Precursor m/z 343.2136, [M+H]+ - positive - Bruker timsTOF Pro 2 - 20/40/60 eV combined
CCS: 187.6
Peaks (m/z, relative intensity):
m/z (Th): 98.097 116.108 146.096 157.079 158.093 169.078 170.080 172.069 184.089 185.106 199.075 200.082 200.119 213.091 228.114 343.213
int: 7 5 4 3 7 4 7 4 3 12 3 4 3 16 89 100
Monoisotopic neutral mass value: 342.2056
Assign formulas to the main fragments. 228.114 C13H14N3O+, 200.082 C11H10N3O+, 184.089 C11H10N3+, 169.078 C11H9N2+, 157.079 C10H9N2+, 116.108 C6H14NO+, 98.097 C6H12N+
What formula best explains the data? C19H26N4O2
Putative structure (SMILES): CCc1c(NC(=O)NC2CCCCC2O)cnn1-c1ccccc1C
